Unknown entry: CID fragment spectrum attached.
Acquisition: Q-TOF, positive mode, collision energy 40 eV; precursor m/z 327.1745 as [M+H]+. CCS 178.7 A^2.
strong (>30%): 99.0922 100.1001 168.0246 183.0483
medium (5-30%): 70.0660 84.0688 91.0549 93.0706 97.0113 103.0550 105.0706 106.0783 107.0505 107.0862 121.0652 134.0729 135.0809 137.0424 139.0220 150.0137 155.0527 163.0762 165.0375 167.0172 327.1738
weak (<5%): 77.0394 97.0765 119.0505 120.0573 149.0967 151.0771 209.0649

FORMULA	C16H26N2O3S
SMILES	CCOc1ccc(C(C)C)cc1S(=O)(=O)N1CCN(C)CC1
